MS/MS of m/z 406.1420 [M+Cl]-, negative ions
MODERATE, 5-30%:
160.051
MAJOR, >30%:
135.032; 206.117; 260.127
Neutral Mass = 371.1733
Candidate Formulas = C14H28ClF2N5S (+1.1 ppm), C21H25NO5 (-1.8 ppm), C15H34NO3PS2 (+2.2 ppm); 31 CHNOPSFCl formulas within 5 ppm
Formula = C21H25NO5
Fragments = 135.032 C7H5NO2-
Smiles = CCCCCOC(=O)c1ccc(NC(=O)C2C3CC4OC(=O)C2C4C3)cc1
Instrument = Orbitrap ID-X
Collision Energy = NCE 60
